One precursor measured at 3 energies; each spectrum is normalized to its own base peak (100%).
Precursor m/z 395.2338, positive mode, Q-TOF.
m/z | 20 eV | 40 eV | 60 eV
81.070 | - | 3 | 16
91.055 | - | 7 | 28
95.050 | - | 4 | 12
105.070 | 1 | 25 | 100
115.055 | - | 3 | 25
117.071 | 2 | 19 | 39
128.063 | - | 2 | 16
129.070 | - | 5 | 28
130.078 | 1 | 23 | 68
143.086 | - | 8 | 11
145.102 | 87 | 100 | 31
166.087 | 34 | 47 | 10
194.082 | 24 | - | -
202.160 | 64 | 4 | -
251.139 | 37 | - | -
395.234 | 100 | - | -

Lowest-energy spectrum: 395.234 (C24H31N2O3+) on top. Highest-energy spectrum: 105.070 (C8H9+) on top.
Q: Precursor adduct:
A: [M+H]+
Q: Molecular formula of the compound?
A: C24H30N2O3
Q: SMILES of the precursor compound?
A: O=C1C2CCCCC2C(=O)N1CC(=O)N(C1CC1)C1CC(c2ccccc2C)C1
